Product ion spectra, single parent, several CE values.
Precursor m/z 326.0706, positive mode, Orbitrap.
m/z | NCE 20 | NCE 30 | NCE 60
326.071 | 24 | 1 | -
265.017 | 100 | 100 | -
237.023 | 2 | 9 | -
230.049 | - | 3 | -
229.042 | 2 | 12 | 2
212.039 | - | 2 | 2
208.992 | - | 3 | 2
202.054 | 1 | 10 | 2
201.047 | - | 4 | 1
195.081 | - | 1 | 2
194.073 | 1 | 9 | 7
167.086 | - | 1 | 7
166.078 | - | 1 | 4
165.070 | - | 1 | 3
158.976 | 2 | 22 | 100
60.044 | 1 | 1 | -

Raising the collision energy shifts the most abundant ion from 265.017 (C14H11Cl2O+) to 158.976 (C7H5Cl2+).
Adduct	[M+H]+
Formula	C16H17Cl2NO2
Smiles	OCCNCc1cccc(OCc2ccc(Cl)cc2Cl)c1
